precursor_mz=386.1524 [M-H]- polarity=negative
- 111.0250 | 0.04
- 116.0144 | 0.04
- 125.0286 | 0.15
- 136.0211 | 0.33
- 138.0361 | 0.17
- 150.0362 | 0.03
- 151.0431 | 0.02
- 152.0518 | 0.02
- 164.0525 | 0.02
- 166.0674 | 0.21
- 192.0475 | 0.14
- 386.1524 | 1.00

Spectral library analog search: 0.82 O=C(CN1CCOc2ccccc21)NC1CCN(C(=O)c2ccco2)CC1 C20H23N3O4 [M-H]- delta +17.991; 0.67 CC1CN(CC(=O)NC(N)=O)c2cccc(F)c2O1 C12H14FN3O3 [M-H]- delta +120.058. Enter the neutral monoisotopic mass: 387.1594. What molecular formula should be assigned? C20H22FN3O4. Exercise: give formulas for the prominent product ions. 192.0475 C10H7FNO2-; 166.0674 C9H9FNO-; 138.0361 C7H5FNO-; 136.0211 C7H3FNO-; 125.0286 C6H4FNO-; 116.0144 C7H2NO-; 111.0250 C6H4FO-. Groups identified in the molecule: amide, aniline nitrogen, benzene ring, piperidine, furan, aryl fluoride. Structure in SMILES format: O=C(CN1CCOc2cc(F)ccc21)NC1CCN(C(=O)c2ccco2)CC1. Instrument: Bruker timsTOF Pro 2. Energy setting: 20/40/60 eV combined. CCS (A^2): 195.3.
